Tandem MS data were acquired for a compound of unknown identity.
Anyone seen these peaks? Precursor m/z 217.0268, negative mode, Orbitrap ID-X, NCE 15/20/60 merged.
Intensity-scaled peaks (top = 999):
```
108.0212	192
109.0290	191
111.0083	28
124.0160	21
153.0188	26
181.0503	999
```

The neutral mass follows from [M+Cl]- as 217.0268 - 34.9694 = 182.0574 Da.
Formula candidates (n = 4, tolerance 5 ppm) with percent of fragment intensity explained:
C7H12F2OS -1.6 ppm, 5%
C9H10O4 -2.8 ppm, 100%
C10H11FS +4.7 ppm, 0%
Checked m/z 108.0212 again - fits C6H4O2- under C9H10O4, nothing fits under C7H12F2OS.
Most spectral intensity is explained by C9H10O4; it sits at -2.8 ppm with RDBE 5.
How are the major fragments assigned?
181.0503 C9H9O4-, loss of hydrogen chloride (ClH)
109.0290 C6H5O2-, loss of C3H5ClO2
108.0212 C6H4O2-, loss of C3H6ClO2
Parts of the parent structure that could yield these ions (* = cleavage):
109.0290 *c1ccc(O)c(O)c1
108.0212 *c1ccc(O)c(O)c1
Identity: Ethyl 3,4-dihydroxybenzoate, C9H10O4, structure CCOC(=O)c1ccc(O)c(O)c1.
To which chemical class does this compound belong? Benzene and substituted derivatives / Benzoic acids and derivatives
